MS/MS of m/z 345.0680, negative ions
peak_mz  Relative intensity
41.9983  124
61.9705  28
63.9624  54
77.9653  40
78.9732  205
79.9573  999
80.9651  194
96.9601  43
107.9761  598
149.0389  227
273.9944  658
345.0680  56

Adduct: [M-H]-
Neutral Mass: 346.0754
Candidate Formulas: C14H19ClN2O4S (-0.4 ppm), C12H13ClF2N6O2 (-1.1 ppm), C8H11F5N8S (+1.5 ppm), C14H17Cl2FN4O (-3.1 ppm); 58 CHNOPSFCl formulas within 5 ppm
Formula: C14H19ClN2O4S
Neutral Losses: C4H9N (pyrrolidine) to 273.9944
Smiles: O=C(O)C(CNS(=O)(=O)N1CCCC1)Cc1ccc(Cl)cc1
Name: 2-[(4-chlorophenyl)methyl]-3-[(pyrrolidine-1-sulfonyl)amino]propanoic acid
Instrument: Orbitrap ID-X, MSn scans merged into one pseudo-MS2
Collision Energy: merged NCE 20/30/40/60
